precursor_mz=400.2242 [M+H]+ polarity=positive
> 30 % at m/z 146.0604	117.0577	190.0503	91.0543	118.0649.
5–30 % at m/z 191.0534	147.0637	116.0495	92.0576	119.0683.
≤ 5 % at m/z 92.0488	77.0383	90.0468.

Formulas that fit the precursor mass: C22H29N3O4 (+2.8 ppm), C12H27F6N7O (-3.0 ppm), C20H31F2N3OS (+3.3 ppm), C16H30N7O3P (+5.4 ppm), C19H30F5NO2 (-6.9 ppm); 64 CHNOPSFCl formulas within 10 ppm. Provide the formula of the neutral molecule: C22H29N3O4. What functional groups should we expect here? amide, carbamate, benzene ring, piperidine. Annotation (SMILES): O=C(c1ccc(N2CCOC2=O)cc1)N1CCC(C(=O)N2CCCCCC2)CC1. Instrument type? Bruker timsTOF Pro 2. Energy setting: 60 eV. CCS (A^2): 203.7.
